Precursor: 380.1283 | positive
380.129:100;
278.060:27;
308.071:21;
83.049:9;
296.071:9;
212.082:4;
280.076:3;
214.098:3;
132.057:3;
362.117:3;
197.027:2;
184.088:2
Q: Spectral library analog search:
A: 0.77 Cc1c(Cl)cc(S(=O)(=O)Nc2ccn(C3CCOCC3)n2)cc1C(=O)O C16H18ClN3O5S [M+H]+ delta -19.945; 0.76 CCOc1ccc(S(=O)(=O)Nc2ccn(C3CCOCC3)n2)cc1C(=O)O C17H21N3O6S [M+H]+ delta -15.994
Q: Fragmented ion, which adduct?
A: [M+H]+
Q: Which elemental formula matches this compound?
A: C17H21N3O5S
Q: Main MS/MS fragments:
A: 308.071 C13H14N3O4S+, 278.060 C12H12N3O3S+, 83.049 C5H7O+
Q: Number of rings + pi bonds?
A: 9
Q: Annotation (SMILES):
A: CCc1ccc(S(=O)(=O)Nc2ccn(C3CCOCC3)n2)cc1C(=O)O
Q: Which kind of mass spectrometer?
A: Bruker timsTOF Pro 2
Q: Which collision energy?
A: stepped 20/40/60 eV
Q: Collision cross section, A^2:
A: 184.3
